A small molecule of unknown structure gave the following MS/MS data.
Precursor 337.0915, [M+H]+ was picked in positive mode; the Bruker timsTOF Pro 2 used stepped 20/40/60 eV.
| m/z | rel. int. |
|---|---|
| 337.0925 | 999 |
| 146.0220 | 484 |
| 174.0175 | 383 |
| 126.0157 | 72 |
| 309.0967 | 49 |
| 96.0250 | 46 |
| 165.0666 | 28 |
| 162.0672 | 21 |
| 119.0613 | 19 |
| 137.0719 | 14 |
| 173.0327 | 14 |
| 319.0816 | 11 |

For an [M+H]+ ion, the uncharged species has mass 337.0915 - 1.0073 = 336.0842 Da.
Elemental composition C15H11F3N4O2 (+2.4 ppm, RDBE 11), picked from 99 formulas within 10 ppm.
Major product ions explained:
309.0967 C14H12F3N4O+, loss of carbon monoxide (CO)
174.0175 C7H3F3NO+, loss of C8H9N3O
146.0220 C6H3F3N+, loss of C9H9N3O2
Fragmentation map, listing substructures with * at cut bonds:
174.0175 *C(=O)c1ccc(C(F)(F)F)nc1
146.0220 *c1ccc(C(F)(F)F)nc1
In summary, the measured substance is Cn1nc(-c2ccco2)cc1NC(=O)c1ccc(C(F)(F)F)nc1, of composition C15H11F3N4O2.
